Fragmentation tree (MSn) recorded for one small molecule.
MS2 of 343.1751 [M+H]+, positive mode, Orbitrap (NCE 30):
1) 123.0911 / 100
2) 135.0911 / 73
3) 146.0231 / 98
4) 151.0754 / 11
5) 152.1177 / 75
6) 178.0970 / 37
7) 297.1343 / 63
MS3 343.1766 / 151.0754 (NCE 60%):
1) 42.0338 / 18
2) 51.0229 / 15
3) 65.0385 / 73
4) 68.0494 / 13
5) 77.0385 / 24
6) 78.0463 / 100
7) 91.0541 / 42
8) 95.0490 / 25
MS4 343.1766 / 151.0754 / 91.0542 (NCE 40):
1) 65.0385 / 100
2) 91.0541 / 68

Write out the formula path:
C18H23N4O3+, minus C9H12N4O gives C9H11O2+, minus C2H4O2 gives C7H7+
Formula: C18H22N4O3
Smiles: C1C(c2cnn(C)c2)CCN1C(=O)Nc1ccc(C(=O)OCC)cc1
